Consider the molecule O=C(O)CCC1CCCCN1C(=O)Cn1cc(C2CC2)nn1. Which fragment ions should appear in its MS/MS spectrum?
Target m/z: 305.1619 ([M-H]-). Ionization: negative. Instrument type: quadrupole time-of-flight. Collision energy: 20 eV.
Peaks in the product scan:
122.072   3, 148.052   18, 156.103   95, 261.172   13, 305.162   100
